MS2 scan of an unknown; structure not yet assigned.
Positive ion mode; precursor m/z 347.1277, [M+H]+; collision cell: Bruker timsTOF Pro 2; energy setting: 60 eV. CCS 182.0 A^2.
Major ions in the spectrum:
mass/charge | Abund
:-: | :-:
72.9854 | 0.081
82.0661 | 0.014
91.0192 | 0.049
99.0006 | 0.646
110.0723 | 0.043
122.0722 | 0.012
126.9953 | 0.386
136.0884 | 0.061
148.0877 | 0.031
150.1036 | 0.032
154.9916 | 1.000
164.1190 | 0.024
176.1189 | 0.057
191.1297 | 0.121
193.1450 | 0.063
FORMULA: C17H19ClN4O2
SMILES: n1c(C2CCN(C(=O)c3ccc(O)c(Cl)c3)CC2)n[nH]c1C1CC1
NAME: 2-chloro-4-[4-(5-cyclopropyl-1H-1,2,4-triazol-3-yl)piperidine-1-carbonyl]phenol
